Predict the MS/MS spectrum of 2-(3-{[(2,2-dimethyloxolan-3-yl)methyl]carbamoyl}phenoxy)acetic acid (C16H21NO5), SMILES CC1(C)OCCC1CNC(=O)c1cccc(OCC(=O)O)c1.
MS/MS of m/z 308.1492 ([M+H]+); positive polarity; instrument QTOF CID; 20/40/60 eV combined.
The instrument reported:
strong (>30%): 179.035 [C9H7O4+]
medium (5-30%): 196.061 [C9H10NO4+] 151.040 [C8H7O3+] 308.150 [C16H22NO5+] 109.029 [C6H5O2+] 208.061 [C10H10NO4+]
weak (<5%): 77.039 [C6H5+] 121.029 [C7H5O2+] 92.026 [C6H4O+] 105.034 [C7H5O+] 150.056 [C8H8NO2+] 81.034 [C5H5O+] 93.034 [C6H5O+] 95.086 [C7H11+]
CCS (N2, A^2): 173.7
